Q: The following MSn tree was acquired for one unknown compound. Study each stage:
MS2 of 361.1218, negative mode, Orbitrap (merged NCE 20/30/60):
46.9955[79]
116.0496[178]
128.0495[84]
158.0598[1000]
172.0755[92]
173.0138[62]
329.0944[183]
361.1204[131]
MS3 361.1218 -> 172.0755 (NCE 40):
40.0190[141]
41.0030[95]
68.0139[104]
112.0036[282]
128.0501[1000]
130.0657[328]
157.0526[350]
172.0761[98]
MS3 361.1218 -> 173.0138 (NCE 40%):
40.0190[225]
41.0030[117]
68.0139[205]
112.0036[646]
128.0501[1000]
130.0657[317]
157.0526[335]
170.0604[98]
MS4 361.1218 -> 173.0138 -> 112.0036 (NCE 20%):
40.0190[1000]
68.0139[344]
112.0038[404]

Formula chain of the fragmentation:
C18H21N2O4S- -(C7H11NO3S)-> C11H10NO-
adduct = [M-H]-
formula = C18H22N2O4S
smiles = COC(=O)C(CCSC)NC(=O)Cn1cc(C(C)=O)c2ccccc21
